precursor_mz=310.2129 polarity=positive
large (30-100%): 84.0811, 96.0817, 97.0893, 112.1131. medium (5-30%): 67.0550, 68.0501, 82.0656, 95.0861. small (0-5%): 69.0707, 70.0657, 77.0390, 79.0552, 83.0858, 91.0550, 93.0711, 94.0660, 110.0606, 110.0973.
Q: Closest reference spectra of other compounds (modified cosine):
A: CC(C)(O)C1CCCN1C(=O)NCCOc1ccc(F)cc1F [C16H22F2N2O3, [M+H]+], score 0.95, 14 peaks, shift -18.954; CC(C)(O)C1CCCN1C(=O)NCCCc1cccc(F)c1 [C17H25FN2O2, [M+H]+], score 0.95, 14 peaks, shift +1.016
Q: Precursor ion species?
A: [M+H]+
Q: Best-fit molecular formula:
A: C16H27N3O3
Q: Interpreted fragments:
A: 112.1131 C7H14N+, 97.0893 C6H11N+, 96.0817 C6H10N+, 95.0861 C7H11+, 84.0811 C5H10N+, 82.0656 C5H8N+, 68.0501 C4H6N+, 67.0550 C5H7+
Q: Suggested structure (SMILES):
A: Cc1noc(C)c1CCCNC(=O)N1CCCC1C(C)(C)O
Q: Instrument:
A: Bruker timsTOF Pro 2
Q: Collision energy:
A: 60 eV
Q: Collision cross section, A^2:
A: 167.8
